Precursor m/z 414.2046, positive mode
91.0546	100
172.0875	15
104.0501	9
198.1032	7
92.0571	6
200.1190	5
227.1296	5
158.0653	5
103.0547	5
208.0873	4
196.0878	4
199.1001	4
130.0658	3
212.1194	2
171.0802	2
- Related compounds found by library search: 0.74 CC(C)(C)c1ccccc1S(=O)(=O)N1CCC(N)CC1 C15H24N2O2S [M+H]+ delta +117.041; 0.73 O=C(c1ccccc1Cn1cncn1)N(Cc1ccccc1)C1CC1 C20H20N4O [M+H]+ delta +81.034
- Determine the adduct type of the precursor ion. [M+H]+
- What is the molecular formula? C23H23N7O
- What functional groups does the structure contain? amide, benzene ring, piperidine
- Enter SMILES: O=C(c1cn(Cc2ccccc2)nn1)N1CCCC(c2n[nH]c(-c3ccccc3)n2)C1
- Instrument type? Bruker timsTOF Pro 2
- CE: 60 eV
- CCS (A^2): 201.6
